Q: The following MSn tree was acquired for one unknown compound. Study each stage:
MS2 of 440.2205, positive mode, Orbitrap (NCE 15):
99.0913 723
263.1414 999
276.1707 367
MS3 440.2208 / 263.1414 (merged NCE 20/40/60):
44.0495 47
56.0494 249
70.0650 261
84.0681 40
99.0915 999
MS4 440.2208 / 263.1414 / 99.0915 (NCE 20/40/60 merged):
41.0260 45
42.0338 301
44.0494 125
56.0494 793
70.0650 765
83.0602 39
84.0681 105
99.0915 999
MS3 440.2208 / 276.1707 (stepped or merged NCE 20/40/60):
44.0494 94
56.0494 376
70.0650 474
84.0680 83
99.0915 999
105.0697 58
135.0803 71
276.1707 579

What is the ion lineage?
C22H27FN7O2+, minus C10H11NO2 gives C12H16FN6+, minus C7H5FN4 gives C5H11N2+
C22H27FN7O2+, minus C7H5FN4 gives C15H22N3O2+
1. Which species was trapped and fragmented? [M+H]+
2. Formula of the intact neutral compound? C22H26FN7O2
3. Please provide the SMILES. COc1ccc(CCNC(=O)N2CCN(Cc3nnnn3-c3cccc(F)c3)CC2)cc1
